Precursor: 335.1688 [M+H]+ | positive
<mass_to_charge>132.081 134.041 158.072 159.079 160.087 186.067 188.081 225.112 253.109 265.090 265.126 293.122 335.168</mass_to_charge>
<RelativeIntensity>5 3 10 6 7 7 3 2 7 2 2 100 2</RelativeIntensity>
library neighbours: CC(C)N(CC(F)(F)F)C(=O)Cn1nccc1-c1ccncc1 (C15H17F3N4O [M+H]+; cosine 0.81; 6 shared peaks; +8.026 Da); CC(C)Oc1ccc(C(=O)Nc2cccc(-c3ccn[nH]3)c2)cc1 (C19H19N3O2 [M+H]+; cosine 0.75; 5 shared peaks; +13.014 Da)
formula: C17H20F2N4O
neutral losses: C3H6 (propene) to 293.122
smiles: CC(C)n1ncc2c(C(=O)N3CC(F)C(F)C3)cc(C3CC3)nc21
instrument: Bruker timsTOF Pro 2
collision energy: 40 eV
ccs: 184.1
